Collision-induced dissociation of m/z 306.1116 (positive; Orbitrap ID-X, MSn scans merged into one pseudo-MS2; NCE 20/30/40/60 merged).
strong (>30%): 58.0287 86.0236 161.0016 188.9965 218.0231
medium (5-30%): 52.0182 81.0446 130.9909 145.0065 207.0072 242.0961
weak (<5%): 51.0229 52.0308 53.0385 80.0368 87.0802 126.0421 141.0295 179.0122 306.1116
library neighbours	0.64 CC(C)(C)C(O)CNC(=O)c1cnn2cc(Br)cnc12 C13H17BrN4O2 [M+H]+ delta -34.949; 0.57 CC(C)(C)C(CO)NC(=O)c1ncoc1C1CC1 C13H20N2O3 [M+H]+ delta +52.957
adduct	[M+H]+
formula	C11H19N3O5S
smiles	O=S(=O)(NCC(C)(O)C(C)C)c1cnn(CC(=O)O)c1
